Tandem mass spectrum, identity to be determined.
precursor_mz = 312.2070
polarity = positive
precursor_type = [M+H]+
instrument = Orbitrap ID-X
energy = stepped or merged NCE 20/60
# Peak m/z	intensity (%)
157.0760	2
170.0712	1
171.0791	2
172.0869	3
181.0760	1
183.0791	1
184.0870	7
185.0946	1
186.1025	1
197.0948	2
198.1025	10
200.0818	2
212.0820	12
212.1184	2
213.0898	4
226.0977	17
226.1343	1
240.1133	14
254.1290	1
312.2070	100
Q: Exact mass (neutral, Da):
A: 311.1998
Q: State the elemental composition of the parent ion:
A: C19H26N3O+
Q: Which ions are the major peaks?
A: 240.1133 C14H14N3O+, 226.0977 C13H12N3O+, 213.0898 C12H11N3O+, 212.0820 C12H10N3O+, 198.1025 C12H12N3+, 184.0870 C11H10N3+
Q: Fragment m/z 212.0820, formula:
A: C12H10N3O+
Q: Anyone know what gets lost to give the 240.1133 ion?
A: C5H12
Q: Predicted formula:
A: C19H25N3O
Q: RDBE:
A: 9
Q: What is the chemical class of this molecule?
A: Pyridines and derivatives / 3-pyridinecarbonitriles
Q: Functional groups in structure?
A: nitrile, pyridine, furan
Q: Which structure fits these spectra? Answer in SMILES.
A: CCCCCc1nc(N)c(C#N)c(-c2ccco2)c1CCCC
Q: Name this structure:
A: 2-amino-5-butyl-4-(furan-2-yl)-6-pentylpyridine-3-carbonitrile
